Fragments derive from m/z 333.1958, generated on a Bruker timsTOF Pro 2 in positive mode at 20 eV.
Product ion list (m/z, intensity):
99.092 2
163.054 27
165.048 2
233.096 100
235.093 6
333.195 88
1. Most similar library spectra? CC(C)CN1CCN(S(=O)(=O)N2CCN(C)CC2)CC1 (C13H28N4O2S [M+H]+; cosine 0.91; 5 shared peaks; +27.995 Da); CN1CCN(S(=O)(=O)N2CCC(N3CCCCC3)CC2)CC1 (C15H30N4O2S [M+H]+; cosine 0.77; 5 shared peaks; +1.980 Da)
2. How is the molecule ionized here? [M+H]+
3. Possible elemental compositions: C14H28N4O3S (+0.9 ppm), C15H21FN8 (+3.6 ppm), C10H27F2N6O2P (-4.8 ppm), C21H29ClO (-6.5 ppm); 26 CHNOPSFCl formulas within 10 ppm
4. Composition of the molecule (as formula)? C14H28N4O3S
5. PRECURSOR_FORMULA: C14H29N4O3S+
6. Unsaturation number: 3
7. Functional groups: tertiary amine; sulfonamide; piperidine; piperazine; morpholine
8. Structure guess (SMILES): CN1CCN(S(=O)(=O)N2CCC(N3CCOCC3)CC2)CC1
